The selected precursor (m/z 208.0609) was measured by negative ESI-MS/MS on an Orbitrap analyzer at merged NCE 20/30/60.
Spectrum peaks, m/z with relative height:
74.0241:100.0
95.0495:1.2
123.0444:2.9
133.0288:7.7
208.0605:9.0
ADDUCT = [M-H]-
CANDIDATE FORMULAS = C5H12ClN5O2 (+1.1 ppm), C8H13F2NOS (-2.0 ppm), C10H11NO4 (-3.0 ppm), C11H12FNS (+3.5 ppm)
FORMULA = C10H11NO4
FRAGMENTS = 133.0288 C8H5O2-; 74.0241 C2H4NO2-
SMILES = O=C(O)CNC(=O)Cc1ccc(O)cc1
NAME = 4-Hydroxyphenylacetylglycine
